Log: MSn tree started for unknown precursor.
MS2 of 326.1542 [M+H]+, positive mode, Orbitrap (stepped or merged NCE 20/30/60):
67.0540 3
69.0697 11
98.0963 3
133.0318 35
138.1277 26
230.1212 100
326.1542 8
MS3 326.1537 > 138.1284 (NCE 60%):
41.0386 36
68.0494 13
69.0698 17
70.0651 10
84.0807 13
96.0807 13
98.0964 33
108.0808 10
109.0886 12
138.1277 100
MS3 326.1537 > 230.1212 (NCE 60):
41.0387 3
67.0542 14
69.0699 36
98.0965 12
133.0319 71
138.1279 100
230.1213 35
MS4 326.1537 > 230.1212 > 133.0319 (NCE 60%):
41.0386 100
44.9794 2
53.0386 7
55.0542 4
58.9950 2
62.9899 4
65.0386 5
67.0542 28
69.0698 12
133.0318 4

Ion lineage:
C15H24N3O3S+ -(C6H8N2O3S)-> C9H16N+
C15H24N3O3S+ -(C4H4N2O)-> C11H20NO2S+ -(C6H11N)-> C5H9O2S+
1. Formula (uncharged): C15H23N3O3S
2. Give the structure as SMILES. O=S1(=O)CCC(CN2CCC(COc3ncccn3)CC2)C1
